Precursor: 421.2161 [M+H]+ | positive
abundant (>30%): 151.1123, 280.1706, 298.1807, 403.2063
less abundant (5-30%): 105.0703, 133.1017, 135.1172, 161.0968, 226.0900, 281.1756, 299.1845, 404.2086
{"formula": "C22H32N2O4S", "smiles": "CC(C)NS(=O)(=O)Cc1ccc(CNC(=O)C23CC4CC(CC(O)(C4)C2)C3)cc1", "name": "3-hydroxy-N-[(4-{[(propan-2-yl)sulfamoyl]methyl}phenyl)methyl]adamantane-1-carboxamide", "instrument": "Bruker timsTOF Pro 2", "collision_energy": "40 eV", "ccs": "208.5"}
